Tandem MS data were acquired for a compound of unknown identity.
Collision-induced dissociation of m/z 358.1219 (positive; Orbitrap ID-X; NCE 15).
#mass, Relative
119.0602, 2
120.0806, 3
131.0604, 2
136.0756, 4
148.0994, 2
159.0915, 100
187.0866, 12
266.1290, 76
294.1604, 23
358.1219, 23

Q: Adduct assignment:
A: [M+H]+
Q: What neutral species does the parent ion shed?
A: O2S (sulfur dioxide) to 294.1604
Q: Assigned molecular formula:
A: C18H19N3O3S
Q: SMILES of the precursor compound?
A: N1(CC(=O)N(C)c2ccccc2)c2ccccc2N(C2CC2)S1(=O)=O
